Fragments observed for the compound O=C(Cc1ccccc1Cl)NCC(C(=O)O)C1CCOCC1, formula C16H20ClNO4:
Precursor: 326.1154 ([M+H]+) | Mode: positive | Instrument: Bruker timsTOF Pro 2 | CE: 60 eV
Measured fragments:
65.0392 3 C5H5+
67.0551 6 C5H7+
77.0393 12 C6H5+
79.0544 4 C6H7+
81.0703 4 C6H9+
83.0497 7 C5H7O+
89.0390 12 C7H5+
91.0546 9 C7H7+
93.0706 3 C7H9+
95.0496 47 C6H7O+
97.0652 5 C6H9O+
99.0002 5
125.0156 100 C7H6Cl+
